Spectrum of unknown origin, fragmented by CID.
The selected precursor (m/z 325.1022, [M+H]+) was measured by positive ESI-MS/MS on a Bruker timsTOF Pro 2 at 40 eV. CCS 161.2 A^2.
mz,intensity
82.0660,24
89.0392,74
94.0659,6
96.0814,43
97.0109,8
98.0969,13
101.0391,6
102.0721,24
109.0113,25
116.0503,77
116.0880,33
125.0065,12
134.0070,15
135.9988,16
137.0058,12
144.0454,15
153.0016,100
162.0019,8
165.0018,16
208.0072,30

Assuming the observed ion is [M+H]+, M is 325.1022 - 1.0073 = 324.0949 Da.
Taking C15H17FN2O3S from the 75 candidates at 10 ppm (+1.6 ppm error, RDBE 8).
Observed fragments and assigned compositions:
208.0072 C9H6NO3S+, loss of C6H12FN
135.9988 C4H5FO2S+, loss of C11H13N2O
134.0070 C4H5FNOS+, loss of C11H13NO2
116.0880 C6H11FN+, loss of C9H7NO3S
102.0721 C5H9FN+, loss of C10H9NO3S
96.0814 C6H10N+, loss of C9H8FNO3S
82.0660 C5H8N+, loss of C10H10FNO3S
All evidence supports C15H17FN2O3S with the connectivity CC1(F)CCCN(S(=O)(=O)c2ccccc2-c2ccno2)C1.
